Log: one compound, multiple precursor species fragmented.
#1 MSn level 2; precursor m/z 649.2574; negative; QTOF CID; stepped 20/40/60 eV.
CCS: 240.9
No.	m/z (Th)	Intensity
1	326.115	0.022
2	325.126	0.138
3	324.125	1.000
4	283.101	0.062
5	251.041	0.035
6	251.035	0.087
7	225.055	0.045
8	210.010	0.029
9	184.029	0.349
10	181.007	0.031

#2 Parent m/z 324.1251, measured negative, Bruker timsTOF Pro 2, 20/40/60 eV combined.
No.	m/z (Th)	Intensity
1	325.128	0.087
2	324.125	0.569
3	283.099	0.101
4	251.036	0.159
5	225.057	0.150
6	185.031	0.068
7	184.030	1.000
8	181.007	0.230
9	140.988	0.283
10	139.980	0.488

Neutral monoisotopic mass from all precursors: 325.1323 from 649.2574 as [2M-H]-, 325.1324 from 324.1251 as [M-H]-.
{"formula": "C12H19N7O2S", "fragments": "from the [2M-H]- precursor, 324.125 C12H18N7O2S-, 184.029 C5H6N5OS-", "smiles": "Cc1nn2c(SCCNC(=O)NC(C)(C)C)nnc2nc1O"}
